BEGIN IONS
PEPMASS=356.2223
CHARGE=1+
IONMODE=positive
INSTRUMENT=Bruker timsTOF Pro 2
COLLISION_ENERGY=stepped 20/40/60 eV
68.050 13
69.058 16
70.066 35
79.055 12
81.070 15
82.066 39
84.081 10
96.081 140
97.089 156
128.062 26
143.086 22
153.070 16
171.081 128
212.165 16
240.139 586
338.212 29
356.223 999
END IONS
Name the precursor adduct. [M+H]+
Top-ranked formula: C22H29NO3
Functional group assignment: alcohol; tertiary amine; benzene ring; pyrrolidine
Give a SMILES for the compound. c1cccc2c(OCCN3CCCC3C3COCCC3(C)O)cccc12
